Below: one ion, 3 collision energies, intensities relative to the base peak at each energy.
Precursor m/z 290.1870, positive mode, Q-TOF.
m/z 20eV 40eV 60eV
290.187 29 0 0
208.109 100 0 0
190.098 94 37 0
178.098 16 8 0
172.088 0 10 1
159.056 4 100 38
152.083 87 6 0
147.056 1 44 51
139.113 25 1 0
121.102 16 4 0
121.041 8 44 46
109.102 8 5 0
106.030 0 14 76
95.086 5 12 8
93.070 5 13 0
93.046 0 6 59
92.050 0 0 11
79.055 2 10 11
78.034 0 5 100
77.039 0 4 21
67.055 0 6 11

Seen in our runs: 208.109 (C10H14N3O2+) tops the low-energy scan, 78.034 (C5H4N+) tops the high-energy scan.
Precursor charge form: [M+H]+
Identify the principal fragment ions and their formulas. 208.109 C10H14N3O2+; 190.098 C10H12N3O+; 178.098 C9H12N3O+; 159.056 C9H7N2O+; 152.083 C7H10N3O+; 147.056 C8H7N2O+; 139.113 C9H15O+; 121.102 C9H13+
Candidate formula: C16H23N3O2
Proposed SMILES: CNC(=O)c1cccnc1NC1CCOC2(CCCC2)C1
